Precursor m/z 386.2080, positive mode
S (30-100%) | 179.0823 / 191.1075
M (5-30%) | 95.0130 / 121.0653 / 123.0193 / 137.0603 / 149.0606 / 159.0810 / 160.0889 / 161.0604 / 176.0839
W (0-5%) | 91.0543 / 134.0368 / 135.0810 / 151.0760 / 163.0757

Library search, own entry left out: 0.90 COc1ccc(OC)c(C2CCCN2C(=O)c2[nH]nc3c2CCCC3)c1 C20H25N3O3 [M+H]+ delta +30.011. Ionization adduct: [M+H]+. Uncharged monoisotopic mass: 385.2002. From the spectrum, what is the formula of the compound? C21H27N3O4. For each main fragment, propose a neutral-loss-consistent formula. 191.1075 C12H15O2+; 179.0823 C9H11N2O2+; 160.0889 C9H10N3+; 149.0606 C9H9O2+; 121.0653 C8H9O+. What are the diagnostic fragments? 91.0543 = benzyl/tropylium. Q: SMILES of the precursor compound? CCCCn1nc(C(=O)N2CCCC2c2cc(OC)ccc2OC)ccc1=O. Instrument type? Bruker timsTOF Pro 2. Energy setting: 40 eV. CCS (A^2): 197.2.
